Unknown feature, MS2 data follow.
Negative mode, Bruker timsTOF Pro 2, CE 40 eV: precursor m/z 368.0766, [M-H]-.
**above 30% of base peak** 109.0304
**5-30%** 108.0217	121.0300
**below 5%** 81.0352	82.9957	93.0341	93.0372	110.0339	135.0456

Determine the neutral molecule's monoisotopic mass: 369.0835. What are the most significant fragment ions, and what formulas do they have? 121.0300 C7H5O2-, 108.0217 C6H4O2-, 93.0341 C6H5O-. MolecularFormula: C20H16FNO3S. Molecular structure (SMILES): O=C(NC(c1ccc(F)cc1)c1cccs1)C1COc2ccccc2O1.
